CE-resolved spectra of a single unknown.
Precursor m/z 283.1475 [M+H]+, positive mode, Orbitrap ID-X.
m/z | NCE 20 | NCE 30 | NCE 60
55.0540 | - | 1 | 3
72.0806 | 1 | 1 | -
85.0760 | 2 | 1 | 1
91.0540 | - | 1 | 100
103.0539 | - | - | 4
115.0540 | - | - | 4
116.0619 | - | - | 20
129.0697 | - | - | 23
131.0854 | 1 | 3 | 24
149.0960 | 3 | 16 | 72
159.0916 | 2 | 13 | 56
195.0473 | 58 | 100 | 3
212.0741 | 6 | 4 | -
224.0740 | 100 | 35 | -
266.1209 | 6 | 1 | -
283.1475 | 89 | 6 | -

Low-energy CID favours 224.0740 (C11H14NO2S+), whereas high-energy CID favours 91.0540 (C7H7+).
FRAGMENTS	224.0740 C11H14NO2S+; 195.0473 C10H11O2S+; 131.0854 C10H11+; 129.0697 C10H9+; 116.0619 C9H8+; 91.0540 C7H7+
FORMULA	C14H22N2O2S
SMILES	CC(N)CCNS(=O)(=O)c1ccc2c(c1)CCCC2
